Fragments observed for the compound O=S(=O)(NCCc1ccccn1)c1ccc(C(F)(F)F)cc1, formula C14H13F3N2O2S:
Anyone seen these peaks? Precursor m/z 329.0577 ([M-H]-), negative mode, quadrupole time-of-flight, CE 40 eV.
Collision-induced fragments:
BEGIN PEAKS
[92.0504,1000]
[140.0327,36]
[145.0281,299]
[160.0381,383]
[161.0222,145]
[208.9892,372]
[224.0006,233]
[329.0570,25]
END PEAKS
Ion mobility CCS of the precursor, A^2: 176.6
